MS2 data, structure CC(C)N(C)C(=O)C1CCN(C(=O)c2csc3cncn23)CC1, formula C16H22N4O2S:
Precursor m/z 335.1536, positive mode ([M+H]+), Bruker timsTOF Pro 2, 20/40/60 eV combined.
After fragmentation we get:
95.9907: 0.06; 98.0064: 0.08; 123.0016: 0.12 "C5H3N2S+"; 150.9967: 0.16 "C6H3N2OS+"; 153.0123: 0.05 "C6H5N2OS+"; 234.0699: 0.14 "C11H12N3OS+"; 262.0650: 0.06 "C12H12N3O2S+"; 335.1545: 1.00 "C16H23N4O2S+"
CCS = 178.4
